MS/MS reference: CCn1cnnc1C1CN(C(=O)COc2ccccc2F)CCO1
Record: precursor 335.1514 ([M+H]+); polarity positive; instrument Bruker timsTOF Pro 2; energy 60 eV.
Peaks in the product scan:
151.098	20	C7H11N4+
126.067	45
125.041	21	C7H6FO+
124.088	19
123.067	26
98.060	18	C5H8NO+
98.036	100
97.046	46	C6H6F+
96.056	28
95.030	52	C6H4F+
77.039	39	C6H5+
70.040	46	C2H4N3+
